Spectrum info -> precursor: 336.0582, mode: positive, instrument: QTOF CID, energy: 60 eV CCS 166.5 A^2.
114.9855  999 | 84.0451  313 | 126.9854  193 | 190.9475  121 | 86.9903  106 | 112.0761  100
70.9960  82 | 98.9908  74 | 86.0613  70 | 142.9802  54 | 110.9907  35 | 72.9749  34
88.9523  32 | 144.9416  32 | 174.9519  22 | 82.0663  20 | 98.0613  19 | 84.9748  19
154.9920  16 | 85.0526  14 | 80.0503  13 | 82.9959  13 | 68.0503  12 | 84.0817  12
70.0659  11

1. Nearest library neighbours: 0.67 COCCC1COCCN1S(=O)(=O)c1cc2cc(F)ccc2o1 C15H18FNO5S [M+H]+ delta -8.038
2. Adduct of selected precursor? [M+H]+
3. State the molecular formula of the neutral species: C12H17NO6S2
4. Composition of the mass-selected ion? C12H18NO6S2+
5. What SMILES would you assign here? O=S(=O)(c1cc(C(=O)O)cs1)N1CCOCC1CCOC
